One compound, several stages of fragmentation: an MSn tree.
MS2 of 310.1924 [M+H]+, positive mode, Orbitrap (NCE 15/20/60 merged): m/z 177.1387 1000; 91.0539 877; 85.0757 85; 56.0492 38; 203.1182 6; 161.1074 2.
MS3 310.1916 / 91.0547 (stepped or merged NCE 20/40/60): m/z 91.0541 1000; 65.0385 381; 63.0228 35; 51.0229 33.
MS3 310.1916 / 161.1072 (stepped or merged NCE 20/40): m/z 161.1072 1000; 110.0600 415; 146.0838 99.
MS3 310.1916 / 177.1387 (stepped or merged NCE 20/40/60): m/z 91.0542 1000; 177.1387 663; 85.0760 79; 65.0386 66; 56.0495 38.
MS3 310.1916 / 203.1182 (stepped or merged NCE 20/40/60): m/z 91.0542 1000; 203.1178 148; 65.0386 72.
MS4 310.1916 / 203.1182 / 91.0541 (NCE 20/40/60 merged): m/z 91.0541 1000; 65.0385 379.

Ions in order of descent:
C19H24N3O+, minus C12H17N3O gives C7H7+
C19H24N3O+, minus C9H11NO gives C10H13N2+
C19H24N3O+, minus C8H7NO gives C11H17N2+
C19H24N3O+, minus C7H9N gives C12H15N2O+, minus C5H8N2O gives C7H7+
Formula	C19H23N3O
Smiles	Cc1cccc(NC(=O)N2CCN(Cc3ccccc3)CC2)c1
Name	4-benzyl-N-(3-methylphenyl)-1-piperazinecarboxamide
